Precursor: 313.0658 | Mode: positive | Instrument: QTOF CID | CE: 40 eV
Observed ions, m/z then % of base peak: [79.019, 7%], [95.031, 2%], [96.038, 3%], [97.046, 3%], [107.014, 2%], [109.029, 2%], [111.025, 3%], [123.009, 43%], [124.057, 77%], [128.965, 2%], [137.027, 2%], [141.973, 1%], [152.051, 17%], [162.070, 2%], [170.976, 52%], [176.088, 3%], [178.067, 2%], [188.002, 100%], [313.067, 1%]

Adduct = [M+H]+
Formula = C13H13FN2O4S
Smiles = Cc1oc(C(=O)N(C)c2ccc(F)cc2)cc1S(N)(=O)=O
